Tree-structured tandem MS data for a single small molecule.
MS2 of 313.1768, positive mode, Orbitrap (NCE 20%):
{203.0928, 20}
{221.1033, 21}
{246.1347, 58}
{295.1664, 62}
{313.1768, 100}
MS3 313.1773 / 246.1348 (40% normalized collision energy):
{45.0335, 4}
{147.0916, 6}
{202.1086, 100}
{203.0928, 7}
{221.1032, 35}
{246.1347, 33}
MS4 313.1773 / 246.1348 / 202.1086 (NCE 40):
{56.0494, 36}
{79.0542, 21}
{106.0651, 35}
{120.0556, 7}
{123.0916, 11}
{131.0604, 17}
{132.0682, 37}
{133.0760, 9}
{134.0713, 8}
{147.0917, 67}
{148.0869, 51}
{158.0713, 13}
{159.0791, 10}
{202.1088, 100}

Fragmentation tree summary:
C16H21N6O+, minus C4H5N gives C12H16N5O+, minus C2H4O gives C10H12N5+
1. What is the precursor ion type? [M+H]+
2. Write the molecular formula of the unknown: C16H20N6O
3. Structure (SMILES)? Cc1nn(C)c(C)c1-c1cc(C(=O)NCCn2cccc2)[nH]n1
